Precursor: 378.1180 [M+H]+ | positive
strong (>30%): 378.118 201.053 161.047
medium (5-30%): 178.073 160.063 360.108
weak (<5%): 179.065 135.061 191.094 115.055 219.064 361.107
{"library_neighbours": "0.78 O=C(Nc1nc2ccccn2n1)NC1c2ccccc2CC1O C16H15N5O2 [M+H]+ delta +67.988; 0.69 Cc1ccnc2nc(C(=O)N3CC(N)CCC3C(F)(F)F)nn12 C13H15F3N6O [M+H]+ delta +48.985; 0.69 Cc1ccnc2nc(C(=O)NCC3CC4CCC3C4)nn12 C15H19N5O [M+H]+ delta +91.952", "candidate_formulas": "C13H24N5O2PS2 (-0.5 ppm), C17H14F3N5O2 (+2.0 ppm), C15H16FN7O2S (+9.8 ppm); 120 CHNOPSFCl formulas within 10 ppm", "formula": "C17H14F3N5O2", "fragments": "360.108 C17H13F3N5O+, 201.053 C10H8F3O+, 115.055 C9H7+", "smiles": "Cn1nnc2c(C(=O)NC3(c4ccc(OC(F)(F)F)cc4)CC3)ccnc21", "instrument": "Bruker timsTOF Pro 2", "collision_energy": "20 eV", "ccs": "189.5"}
